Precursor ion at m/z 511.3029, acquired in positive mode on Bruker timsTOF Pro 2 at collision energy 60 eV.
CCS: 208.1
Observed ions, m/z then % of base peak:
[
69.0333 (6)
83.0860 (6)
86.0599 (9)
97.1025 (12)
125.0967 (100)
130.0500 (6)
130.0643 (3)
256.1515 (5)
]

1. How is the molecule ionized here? [2M+H]+
2. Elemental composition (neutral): C13H21NO4
3. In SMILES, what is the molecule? N1(C(=O)C2C(C)(C)C2(C)C)CCOC(C(=O)O)C1
4. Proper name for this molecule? 4-(2,2,3,3-tetramethylcyclopropanecarbonyl)morpholine-2-carboxylic acid
